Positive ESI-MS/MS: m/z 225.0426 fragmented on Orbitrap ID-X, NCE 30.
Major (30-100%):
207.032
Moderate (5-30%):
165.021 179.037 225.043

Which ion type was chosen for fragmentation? [M+H]+
Monoisotopic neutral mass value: 224.0353
So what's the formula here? C10H9ClN2O2
Enter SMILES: O=C(O)CCc1nc2c(Cl)cccc2[nH]1
